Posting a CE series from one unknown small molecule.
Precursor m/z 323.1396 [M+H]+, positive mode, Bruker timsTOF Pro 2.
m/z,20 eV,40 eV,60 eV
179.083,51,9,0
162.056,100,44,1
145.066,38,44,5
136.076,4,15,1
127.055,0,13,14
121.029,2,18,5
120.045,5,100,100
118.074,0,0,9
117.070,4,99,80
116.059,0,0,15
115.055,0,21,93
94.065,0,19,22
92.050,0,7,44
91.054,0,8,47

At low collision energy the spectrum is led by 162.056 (C9H8NO2+); at high energy, 120.045 (C7H6NO+) takes over.
- Neutral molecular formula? C19H18N2O3
- Connectivity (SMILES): O=C(NCCc1cc2ccccc2o1)c1ccc(NC(C)=O)cc1
- Putative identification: N-[2-(1-benzofuran-2-yl)ethyl]-4-acetamidobenzamide
